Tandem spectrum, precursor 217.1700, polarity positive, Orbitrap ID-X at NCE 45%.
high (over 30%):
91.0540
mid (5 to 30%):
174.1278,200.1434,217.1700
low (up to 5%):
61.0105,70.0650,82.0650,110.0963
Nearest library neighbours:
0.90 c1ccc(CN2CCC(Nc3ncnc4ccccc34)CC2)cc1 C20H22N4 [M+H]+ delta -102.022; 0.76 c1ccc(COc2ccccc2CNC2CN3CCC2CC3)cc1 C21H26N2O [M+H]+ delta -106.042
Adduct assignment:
[M+H]+
Formula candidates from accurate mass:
C14H20N2 (+0.3 ppm), C11H21FN2O (-4.9 ppm)
Molecular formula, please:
C14H20N2
Fragment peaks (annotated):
200.1434 C14H18N+, 174.1278 C12H16N+, 91.0540 C7H7+
Detected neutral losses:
H3N (ammonia) to 200.1434
Which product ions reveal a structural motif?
91.0540 = benzyl/tropylium
Please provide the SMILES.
C(c1ccccc1)N1C2CCC1CC(N)C2
Proposed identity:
8-benzyl-8-azabicyclo[3.2.1]octan-3-amine
